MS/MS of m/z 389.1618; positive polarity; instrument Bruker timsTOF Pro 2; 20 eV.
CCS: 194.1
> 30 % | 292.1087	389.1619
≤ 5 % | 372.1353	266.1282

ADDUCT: [M+H]+
NEUTRAL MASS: 388.1535
CANDIDATE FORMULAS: C15H26F2O9 (+0.1 ppm), C21H28Cl2F2 (+2.3 ppm), C22H20N4O3 (+2.5 ppm), C15H27ClF2N2O5 (-8.1 ppm), C14H28O12 (-9.2 ppm); 116 CHNOPSFCl formulas within 10 ppm
FORMULA: C22H20N4O3
FRAGMENTS: 292.1087 C17H14N3O2+
SMILES: Cc1ccc2nc(CNc3ccccc3C(=O)NCc3ccco3)cc(=O)n2c1
NAME: N-[(furan-2-yl)methyl]-2-[({7-methyl-4-oxo-4H-pyrido[1,2-a]pyrimidin-2-yl}methyl)amino]benzamide
